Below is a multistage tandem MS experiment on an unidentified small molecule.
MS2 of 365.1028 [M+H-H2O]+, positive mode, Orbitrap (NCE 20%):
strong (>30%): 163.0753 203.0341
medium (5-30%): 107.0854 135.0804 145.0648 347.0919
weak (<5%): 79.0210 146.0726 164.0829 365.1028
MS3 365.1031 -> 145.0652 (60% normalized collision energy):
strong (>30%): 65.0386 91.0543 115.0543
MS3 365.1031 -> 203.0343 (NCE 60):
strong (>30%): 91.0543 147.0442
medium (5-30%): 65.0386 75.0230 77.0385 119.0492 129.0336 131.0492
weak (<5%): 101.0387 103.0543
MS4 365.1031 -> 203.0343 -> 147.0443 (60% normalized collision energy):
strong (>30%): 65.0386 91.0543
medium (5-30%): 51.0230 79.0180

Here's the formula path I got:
C21H17O6+ -(C11H8O5)-> C10H9O+
C21H17O6+ -(C10H10O2)-> C11H7O4+ -(C2O2)-> C9H7O2+
- Predicted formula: C21H18O7
- Chemical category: Furanocoumarins
- Known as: 2',3'-Epoxyindicolactone
- Structural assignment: CC1=CC(CC2(C)OC2COc2c3occc3cc3ccc(=O)oc23)OC1=O
